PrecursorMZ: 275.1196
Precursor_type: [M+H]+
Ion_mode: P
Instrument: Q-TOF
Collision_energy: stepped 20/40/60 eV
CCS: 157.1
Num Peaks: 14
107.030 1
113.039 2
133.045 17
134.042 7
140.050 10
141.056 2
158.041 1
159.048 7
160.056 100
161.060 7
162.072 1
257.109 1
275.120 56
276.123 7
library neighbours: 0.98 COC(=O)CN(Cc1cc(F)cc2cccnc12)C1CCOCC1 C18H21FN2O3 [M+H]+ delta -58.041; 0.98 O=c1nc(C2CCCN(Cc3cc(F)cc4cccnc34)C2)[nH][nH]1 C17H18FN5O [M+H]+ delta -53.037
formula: C15H15FN2O2
smiles: c1ccc2cc(F)cc(CN3CCC(C(=O)O)C3)c2n1
name: 1-[(6-fluoroquinolin-8-yl)methyl]pyrrolidine-3-carboxylic acid
